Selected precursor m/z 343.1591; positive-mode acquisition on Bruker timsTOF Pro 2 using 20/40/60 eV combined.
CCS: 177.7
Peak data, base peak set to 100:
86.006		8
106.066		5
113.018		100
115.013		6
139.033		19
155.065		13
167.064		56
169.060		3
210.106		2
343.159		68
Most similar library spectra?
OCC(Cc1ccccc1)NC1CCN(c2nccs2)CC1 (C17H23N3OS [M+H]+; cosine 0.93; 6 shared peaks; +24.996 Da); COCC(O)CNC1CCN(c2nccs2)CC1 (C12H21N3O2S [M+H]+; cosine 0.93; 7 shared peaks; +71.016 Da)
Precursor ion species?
[M+H]+
Top-ranked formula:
C18H22N4OS
2D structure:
O=C1C(NC2CCN(c3nccs3)CC2)CCN1c1ccccc1
